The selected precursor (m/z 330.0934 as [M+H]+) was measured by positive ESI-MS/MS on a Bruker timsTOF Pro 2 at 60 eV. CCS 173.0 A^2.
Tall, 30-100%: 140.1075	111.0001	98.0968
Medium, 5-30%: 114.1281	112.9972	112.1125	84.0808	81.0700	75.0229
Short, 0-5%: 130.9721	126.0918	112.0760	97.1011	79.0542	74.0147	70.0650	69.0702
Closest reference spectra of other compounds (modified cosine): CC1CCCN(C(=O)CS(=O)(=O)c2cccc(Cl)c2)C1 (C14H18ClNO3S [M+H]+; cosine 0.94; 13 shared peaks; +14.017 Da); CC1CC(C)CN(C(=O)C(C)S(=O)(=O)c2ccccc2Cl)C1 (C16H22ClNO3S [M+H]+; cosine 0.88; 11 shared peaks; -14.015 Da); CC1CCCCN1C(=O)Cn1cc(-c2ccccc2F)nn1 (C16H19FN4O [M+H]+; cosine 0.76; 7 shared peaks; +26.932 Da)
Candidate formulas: C18H13F2NO3 (-0.7 ppm), C10H15ClF3N5O2 (-1.6 ppm), C15H20ClNO3S (+2.7 ppm), C13H13F6NO2 (+3.3 ppm), C14H17FNO5P (+10.0 ppm); 67 CHNOPSFCl formulas within 10 ppm
What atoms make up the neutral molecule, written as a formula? C15H20ClNO3S
Do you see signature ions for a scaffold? 84.0808 = tetrahydropyridinium (piperidine type)
Give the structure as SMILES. C(C(=O)N1CC(C)CC(C)C1)S(=O)(=O)c1cccc(Cl)c1
